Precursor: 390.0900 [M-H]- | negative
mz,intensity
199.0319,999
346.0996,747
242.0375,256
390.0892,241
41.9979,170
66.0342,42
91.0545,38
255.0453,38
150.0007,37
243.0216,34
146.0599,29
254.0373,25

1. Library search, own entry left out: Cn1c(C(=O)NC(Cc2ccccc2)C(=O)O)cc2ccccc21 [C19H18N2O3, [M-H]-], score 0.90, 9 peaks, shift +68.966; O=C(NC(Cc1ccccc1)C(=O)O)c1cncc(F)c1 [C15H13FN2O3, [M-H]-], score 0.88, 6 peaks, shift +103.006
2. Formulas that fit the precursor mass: C14H27Cl2NO5S (-3.6 ppm), C11H21ClF2N5O4P (-3.8 ppm), C21H17N3O3S (-4.6 ppm); 80 CHNOPSFCl formulas within 5 ppm
3. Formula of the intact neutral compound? C21H17N3O3S
4. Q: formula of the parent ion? C21H16N3O3S-
5. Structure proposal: c1(CC(NC(=O)c2ccc3nc(-n4cccc4)sc3c2)C(=O)O)ccccc1
6. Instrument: Orbitrap ID-X
7. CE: merged NCE 20/30/60
